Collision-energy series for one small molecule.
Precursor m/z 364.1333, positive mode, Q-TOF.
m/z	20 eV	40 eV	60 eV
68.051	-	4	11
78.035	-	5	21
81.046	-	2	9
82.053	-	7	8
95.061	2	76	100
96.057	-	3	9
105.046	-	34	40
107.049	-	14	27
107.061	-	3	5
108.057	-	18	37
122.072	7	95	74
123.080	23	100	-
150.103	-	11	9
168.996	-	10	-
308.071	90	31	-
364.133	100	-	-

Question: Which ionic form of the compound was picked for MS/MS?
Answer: [M+H]+
Question: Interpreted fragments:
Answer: 308.071 C13H14N3O4S+; 150.103 C8H12N3+; 122.072 C6H8N3+; 107.049 C7H7O+; 105.046 C6H5N2+
Question: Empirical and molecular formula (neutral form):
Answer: C17H21N3O4S
Question: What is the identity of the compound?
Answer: 4-{[1-(butan-2-yl)-5-cyclopropyl-1H-pyrazol-4-yl]sulfamoyl}benzoic acid
Question: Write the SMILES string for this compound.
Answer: CCC(C)n1ncc(NS(=O)(=O)c2ccc(C(=O)O)cc2)c1C1CC1
